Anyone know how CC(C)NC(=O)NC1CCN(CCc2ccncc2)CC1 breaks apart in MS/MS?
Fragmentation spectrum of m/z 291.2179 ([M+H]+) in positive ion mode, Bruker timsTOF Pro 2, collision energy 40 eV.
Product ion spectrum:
dominant (> 30 %)	70.0655 [C4H8N+] 113.1080 [C6H13N2+] 139.0873 [C7H11N2O+] 189.1392 [C12H17N2+]
intermediate (5–30 %)	106.0653 [C7H8N+] 155.1184 [C8H15N2O+] 198.1609 [C10H20N3O+] 232.1451 [C13H18N3O+]
CCS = 169.3
